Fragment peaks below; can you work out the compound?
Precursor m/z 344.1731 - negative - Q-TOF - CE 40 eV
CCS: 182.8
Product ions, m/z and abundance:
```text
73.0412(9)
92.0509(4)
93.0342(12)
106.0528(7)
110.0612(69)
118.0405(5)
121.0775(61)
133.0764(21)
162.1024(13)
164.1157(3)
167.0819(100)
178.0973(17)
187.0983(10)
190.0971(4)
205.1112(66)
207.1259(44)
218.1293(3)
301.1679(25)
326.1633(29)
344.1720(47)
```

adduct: [M-H]-
neutral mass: 345.1801
fragments: 207.1259 C10H15N4O-; 205.1112 C10H13N4O-; 167.0819 C8H11N2O2-; 121.0775 C7H9N2-; 110.0612 C6H8NO-
formula: C17H23N5O3
rdbe: 9
groups: amide, tertiary amine, piperidine, furan, pyrazole
smiles: CC(NC(=O)CN1CCCC(c2cc(C(N)=O)[nH]n2)C1)c1ccco1
